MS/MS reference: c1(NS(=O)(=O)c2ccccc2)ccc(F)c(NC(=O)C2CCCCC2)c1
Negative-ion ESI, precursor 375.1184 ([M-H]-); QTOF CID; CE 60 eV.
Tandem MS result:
124.021 84
125.052 70 C6H6FN2-
132.033 70 C7H4N2O-
141.002 100 C6H5O2S-
180.069 88
201.083 56 C12H10FN2-
215.119 77 C13H15N2O-
235.124 60
